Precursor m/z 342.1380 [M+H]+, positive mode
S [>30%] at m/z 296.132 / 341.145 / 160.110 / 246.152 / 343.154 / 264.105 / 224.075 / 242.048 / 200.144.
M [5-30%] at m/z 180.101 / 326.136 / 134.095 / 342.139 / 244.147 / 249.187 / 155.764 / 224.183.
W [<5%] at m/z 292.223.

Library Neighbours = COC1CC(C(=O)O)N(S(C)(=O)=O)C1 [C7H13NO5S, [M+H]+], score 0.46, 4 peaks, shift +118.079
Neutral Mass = 341.1297
Formula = C16H23NO5S
Fragments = 296.132 C15H22NO3S+; 264.105 C14H18NO2S+; 242.048 C10H12NO4S+; 224.075 C11H14NO2S+; 180.101 C10H14NO2+
Smiles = COC1(CS(=O)(=O)Nc2ccc(C(C)(C)C(=O)O)cc2)CCC1
Instrument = Bruker timsTOF Pro 2
Collision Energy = 20 eV
Ccs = 182.9
